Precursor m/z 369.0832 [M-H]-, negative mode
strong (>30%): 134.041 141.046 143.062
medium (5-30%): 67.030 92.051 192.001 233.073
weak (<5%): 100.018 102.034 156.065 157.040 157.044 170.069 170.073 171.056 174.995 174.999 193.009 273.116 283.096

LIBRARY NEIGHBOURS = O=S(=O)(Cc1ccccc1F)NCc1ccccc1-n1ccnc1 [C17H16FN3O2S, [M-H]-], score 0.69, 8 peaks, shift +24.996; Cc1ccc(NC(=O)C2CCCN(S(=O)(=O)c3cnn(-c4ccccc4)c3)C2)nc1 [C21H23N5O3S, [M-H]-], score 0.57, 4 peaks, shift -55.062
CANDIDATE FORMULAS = C11H15N8O5P (+0.5 ppm), C18H15FN4O2S (+1.4 ppm), C12H17ClF6N2O2 (+5.9 ppm), C10H22ClF3N4OS2 (+7.9 ppm); 149 CHNOPSFCl formulas within 10 ppm
FORMULA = C18H15FN4O2S
RDBE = 13
SMILES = c1cn(-c2ccccc2CNS(=O)(=O)Cc2ccc(C#N)cc2F)cn1
INSTRUMENT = Bruker timsTOF Pro 2
COLLISION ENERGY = 40 eV
CCS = 187.3
